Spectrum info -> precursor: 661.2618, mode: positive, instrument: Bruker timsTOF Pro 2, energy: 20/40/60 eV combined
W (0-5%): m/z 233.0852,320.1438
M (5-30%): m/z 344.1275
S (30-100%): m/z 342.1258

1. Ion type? [2M+Na]+
2. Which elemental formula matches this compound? C16H21N3O2S
